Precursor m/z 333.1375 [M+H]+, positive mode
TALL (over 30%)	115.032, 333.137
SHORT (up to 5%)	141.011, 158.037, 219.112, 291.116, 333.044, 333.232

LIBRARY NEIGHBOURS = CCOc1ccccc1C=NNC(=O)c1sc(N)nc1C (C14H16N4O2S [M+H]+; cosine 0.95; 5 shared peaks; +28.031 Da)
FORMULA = C16H20N4O2S
FRAGMENTS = 115.032 C4H7N2S+
SMILES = CCCCOc1ccc(C=NNC(=O)c2sc(N)nc2C)cc1
INSTRUMENT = Orbitrap ID-X
COLLISION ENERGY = NCE 20%
